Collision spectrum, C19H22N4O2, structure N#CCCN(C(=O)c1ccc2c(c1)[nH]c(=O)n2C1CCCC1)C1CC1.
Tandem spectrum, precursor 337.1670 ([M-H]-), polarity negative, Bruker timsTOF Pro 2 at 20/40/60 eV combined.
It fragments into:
# over 30%
337.168 [C19H21N4O2-] 216.078 [C11H10N3O2-]
# 5 to 30%
284.141 [C16H18N3O2-] 215.071 [C11H9N3O2-] 200.097 [C12H12N2O-] 188.047 133.042 [C7H5N2O-] 132.033 [C7H4N2O-]
Collision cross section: 190.8
